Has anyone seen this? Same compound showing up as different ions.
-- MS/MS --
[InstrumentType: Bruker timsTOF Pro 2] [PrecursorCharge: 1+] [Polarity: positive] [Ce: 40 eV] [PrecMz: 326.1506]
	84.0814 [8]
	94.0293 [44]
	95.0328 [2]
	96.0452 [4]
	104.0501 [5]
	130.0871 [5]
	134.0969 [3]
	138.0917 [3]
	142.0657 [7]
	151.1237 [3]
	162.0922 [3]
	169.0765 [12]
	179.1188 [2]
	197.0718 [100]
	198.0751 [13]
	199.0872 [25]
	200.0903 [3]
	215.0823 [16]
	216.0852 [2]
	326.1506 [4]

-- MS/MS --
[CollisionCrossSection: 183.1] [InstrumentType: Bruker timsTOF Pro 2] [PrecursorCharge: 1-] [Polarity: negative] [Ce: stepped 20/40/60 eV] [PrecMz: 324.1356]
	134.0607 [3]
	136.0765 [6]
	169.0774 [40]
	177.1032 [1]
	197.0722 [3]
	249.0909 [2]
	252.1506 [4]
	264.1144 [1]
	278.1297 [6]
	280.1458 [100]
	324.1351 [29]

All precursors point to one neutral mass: 325.1433 from 326.1506 as [M+H]+; 325.1429 from 324.1356 as [M-H]-.
Formula: C18H19N3O3
Fragments: from the [M-H]- precursor, 280.1458 C17H18N3O-, 278.1297 C17H16N3O-, 252.1506 C16H18N3-, 197.0722 C12H9N2O-, 169.0774 C11H9N2-
Smiles: Cc1nc(-c2ccccc2)ncc1C(=O)N1CCCCC1C(=O)O
